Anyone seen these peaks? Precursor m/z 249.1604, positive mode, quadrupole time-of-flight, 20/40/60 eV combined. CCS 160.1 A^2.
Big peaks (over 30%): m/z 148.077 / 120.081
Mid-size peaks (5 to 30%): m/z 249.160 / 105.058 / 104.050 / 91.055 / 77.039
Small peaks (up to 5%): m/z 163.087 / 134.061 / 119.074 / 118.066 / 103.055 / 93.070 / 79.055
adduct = [M+H]+
candidate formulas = C7H20N8S (-0.2 ppm), C14H20N2O2 (+2.6 ppm), C9H21ClN6 (+6.0 ppm); 7 CHNOPSFCl formulas within 10 ppm
formula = C14H20N2O2
diagnostic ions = 77.039 = phenyl
smiles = CN(C)c1cccc(C(=O)NCC2CCCO2)c1
